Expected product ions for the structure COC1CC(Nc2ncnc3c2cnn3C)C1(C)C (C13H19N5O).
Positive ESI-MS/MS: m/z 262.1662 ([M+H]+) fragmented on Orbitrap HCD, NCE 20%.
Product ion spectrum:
81.0697/36 C6H9+; 113.0960/9 C7H13O+; 150.0774/11 C6H8N5+; 230.1402/18 C12H16N5+; 262.1662/100 C13H20N5O+
